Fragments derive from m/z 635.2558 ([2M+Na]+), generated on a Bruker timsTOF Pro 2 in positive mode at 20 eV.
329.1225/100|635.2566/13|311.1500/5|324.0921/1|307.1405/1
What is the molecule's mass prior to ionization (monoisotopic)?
306.1328
So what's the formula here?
C14H18N4O4
